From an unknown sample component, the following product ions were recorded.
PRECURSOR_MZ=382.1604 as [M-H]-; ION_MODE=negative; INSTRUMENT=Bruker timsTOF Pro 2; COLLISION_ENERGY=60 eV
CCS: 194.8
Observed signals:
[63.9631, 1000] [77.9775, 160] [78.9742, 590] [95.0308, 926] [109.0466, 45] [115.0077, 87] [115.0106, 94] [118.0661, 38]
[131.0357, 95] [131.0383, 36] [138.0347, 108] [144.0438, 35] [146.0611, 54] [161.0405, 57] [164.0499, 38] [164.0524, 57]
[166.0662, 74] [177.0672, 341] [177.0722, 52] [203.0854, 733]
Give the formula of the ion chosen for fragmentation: C18H25FN3O3S-
Write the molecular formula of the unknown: C18H26FN3O3S
Molecule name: N-[1-(2-fluorobenzoyl)piperidin-4-yl]azepane-1-sulfonamide
SMILES: O=C(c1ccccc1F)N1CCC(NS(=O)(=O)N2CCCCCC2)CC1
